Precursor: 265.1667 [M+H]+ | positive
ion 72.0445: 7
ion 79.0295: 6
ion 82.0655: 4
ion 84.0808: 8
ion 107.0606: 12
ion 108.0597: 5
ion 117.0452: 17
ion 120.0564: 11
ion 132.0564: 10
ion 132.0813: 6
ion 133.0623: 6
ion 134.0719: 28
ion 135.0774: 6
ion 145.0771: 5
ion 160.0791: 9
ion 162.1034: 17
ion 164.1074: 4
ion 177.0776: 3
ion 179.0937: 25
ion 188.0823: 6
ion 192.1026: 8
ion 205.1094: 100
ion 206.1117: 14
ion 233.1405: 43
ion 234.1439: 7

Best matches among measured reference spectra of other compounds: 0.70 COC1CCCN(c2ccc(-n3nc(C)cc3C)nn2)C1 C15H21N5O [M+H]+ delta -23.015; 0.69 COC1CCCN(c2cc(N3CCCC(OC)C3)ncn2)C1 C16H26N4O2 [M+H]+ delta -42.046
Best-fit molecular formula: C13H20N4O2
Notable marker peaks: 84.0808 = tetrahydropyridinium (piperidine type)
Best-matching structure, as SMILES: CCNC(=O)c1ccc(N2CCCC(OC)C2)nn1
Structure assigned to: N-ethyl-6-(3-methoxypiperidin-1-yl)pyridazine-3-carboxamide
Instrument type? Bruker timsTOF Pro 2
Collision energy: 40 eV
CCS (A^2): 162.6
